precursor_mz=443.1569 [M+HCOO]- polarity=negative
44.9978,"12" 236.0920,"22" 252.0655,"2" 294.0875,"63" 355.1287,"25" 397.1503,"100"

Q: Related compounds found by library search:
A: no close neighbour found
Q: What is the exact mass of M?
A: 398.1590
Q: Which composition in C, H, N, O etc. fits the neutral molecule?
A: C20H22N4O5
Q: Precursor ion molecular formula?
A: C21H23N4O7-
Q: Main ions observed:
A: 397.1503 C20H21N4O5-; 294.0875 C16H12N3O3-; 236.0920 C12H14NO4-; 44.9978 CHO2-
Q: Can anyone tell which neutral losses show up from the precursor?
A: CH2O2 (formic acid from the adduct) to 397.1503
Q: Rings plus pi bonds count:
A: 12
Q: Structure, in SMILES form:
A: CN(C)C(=O)COC(=O)Cc1ccc(OC(=O)c2ccc(N=C(N)N)cc2)cc1
Q: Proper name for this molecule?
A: Camostat Mesilate
Q: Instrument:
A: Orbitrap ID-X
Q: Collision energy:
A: 20% (normalized)
